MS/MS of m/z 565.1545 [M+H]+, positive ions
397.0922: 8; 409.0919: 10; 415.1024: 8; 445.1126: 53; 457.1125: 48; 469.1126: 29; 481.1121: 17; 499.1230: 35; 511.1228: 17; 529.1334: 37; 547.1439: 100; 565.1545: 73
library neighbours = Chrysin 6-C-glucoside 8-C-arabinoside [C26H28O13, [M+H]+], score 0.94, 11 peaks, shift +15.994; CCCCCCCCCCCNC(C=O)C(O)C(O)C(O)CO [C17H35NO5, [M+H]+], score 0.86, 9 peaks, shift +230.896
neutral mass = 564.1479
candidate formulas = C19H37Cl2F3N2O5S2 (-0.1 ppm), C24H30F2O11S (-0.8 ppm), C26H28O14 (-1.2 ppm), C27H32O9S2 (-2.7 ppm); 382 CHNOPSFCl formulas within 5 ppm
formula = C26H28O14
fragments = 547.1439 C26H27O13+, 529.1334 C26H25O12+, 499.1230 C25H23O11+, 457.1125 C23H21O10+, 445.1126 C22H21O10+
neutral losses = H2O (water) to 547.1439; H4O2 (two waters) to 529.1334
name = Vicenin 3
smiles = O=c1cc(-c2ccc(O)cc2)oc2c(C3OCC(O)C(O)C3O)c(O)c(C3OC(CO)C(O)C(O)C3O)c(O)c12
instrument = Orbitrap ID-X
collision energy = NCE 15
